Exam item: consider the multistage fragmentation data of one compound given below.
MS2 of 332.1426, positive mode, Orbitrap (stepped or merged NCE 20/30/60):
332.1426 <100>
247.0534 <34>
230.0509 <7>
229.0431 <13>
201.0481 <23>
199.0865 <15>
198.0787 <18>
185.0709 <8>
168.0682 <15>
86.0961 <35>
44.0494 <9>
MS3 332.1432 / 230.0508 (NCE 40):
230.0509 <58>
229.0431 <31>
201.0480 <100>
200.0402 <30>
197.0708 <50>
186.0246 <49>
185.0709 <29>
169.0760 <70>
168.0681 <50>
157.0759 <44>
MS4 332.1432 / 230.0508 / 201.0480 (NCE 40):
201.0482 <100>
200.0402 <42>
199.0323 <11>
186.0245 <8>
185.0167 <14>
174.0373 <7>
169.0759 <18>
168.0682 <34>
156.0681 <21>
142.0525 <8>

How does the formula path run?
C17H22N3O2S+, minus C5H12NO gives C12H10N2OS+, minus CHO gives C11H9N2S+
ADDUCT: [M+H]+
FORMULA: C17H21N3O2S
NAME: 2-BUTYL-4-(4-METHYLPHENYL)-3,4-DIHYDRO-2H-PYRIDO[2,3-E][1,2,4]THIADIAZINE 1,1-DIOXIDE
SMILES: c1cc(N2CN(CCCC)S(=O)(=O)c3cccnc32)ccc1C
